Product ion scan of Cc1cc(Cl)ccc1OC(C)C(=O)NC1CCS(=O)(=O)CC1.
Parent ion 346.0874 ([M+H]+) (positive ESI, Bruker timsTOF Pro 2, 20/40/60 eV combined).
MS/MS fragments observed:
89.039, int 0.068 <C7H5+> | 105.071, int 0.089 <C8H9+> | 112.077, int 0.057 <C6H10NO+> | 125.016, int 0.388 <C7H6Cl+> | 126.092, int 0.088 <C7H12NO+> | 133.033, int 0.133 <C5H9O2S+> | 133.066, int 0.048 <C9H9O+> | 134.074, int 0.066 | 141.011, int 0.116 <C7H6ClO+> | 141.048, int 0.102 <C8H10Cl+> | 150.059, int 0.137 <C5H12NO2S+> | 169.042, int 1.000 <C9H10ClO+> | 176.075, int 0.381 <C7H14NO2S+> | 204.070, int 0.130 <C8H14NO3S+> | 205.077, int 0.129 | 346.088, int 0.417 <C15H21ClNO4S+>
CCS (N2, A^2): 183.0
